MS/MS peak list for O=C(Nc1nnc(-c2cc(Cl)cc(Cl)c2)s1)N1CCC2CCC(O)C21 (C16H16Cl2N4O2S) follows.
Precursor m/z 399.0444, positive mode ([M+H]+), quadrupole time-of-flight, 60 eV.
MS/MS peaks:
77.039:729 79.055:290 81.070:769 82.065:356 83.049:171 91.055:563 93.070:547 100.981:114 107.050:104 108.081:410 109.065:736 110.097:165 111.045:178 126.092:999 136.076:481 154.087:293 170.965:305 171.972:410 228.939:162 271.945:596
